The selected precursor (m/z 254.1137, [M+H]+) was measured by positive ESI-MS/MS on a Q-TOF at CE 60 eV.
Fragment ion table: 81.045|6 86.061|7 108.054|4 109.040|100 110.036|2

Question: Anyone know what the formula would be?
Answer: C11H15N3O4
Question: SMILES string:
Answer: C(=O)(c1[nH]ncc1C)N1CCOCC1CC(=O)O
